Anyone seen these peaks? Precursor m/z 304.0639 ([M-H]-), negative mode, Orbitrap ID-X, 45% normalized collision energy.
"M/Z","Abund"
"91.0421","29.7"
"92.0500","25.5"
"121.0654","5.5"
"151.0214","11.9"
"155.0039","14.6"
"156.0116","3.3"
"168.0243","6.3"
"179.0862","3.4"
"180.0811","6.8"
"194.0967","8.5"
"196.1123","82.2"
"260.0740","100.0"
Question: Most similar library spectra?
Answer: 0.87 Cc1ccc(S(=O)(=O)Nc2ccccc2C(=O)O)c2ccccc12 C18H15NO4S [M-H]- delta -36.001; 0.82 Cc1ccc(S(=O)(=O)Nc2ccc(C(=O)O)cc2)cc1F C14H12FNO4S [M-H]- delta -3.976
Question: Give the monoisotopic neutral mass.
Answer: 305.0722
Question: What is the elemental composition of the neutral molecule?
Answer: C15H15NO4S
Question: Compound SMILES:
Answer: Cc1ccc(C)c(S(=O)(=O)Nc2ccccc2C(=O)O)c1
